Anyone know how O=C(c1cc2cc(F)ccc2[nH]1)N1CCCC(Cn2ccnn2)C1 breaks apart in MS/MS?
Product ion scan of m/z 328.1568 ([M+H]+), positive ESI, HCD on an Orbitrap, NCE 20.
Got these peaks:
major: 162.035 [C9H5FNO+], 167.129 [C8H15N4+], 259.124 [C15H16FN2O+]
moderate: 98.096 [C6H12N+], 148.056, 193.109 [C9H13N4O+], 328.157 [C17H19FN5O+]
minor: 84.081 [C5H10N+], 96.081 [C6H10N+], 124.076 [C7H10NO+], 203.062 [C11H8FN2O+]
